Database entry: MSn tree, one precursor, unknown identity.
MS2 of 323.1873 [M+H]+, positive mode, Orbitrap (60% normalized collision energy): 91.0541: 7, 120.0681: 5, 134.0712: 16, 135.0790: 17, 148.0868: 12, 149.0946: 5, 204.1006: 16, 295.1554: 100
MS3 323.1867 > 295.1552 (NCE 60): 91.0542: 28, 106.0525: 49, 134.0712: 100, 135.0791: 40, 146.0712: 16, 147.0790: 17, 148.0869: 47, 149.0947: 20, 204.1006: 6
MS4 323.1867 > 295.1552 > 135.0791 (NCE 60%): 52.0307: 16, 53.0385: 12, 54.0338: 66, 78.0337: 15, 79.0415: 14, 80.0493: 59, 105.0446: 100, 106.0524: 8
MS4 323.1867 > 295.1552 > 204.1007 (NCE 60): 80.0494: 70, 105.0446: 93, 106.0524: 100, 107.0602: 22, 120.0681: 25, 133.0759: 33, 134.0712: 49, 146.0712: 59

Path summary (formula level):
C19H23N4O+ -(C2H4)-> C17H19N4O+ -(C10H10NO)-> C7H9N3+
C19H23N4O+ -(C2H4)-> C17H19N4O+ -(C7H7)-> C10H12N4O+
{"formula": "C19H22N4O", "smiles": "N1(c2cc(C3CCC3)ncn2)CCN(Cc2ccccc2)C(=O)C1", "name": "1-Benzyl-4-(6-cyclobutylpyrimidin-4-yl)piperazin-2-one"}
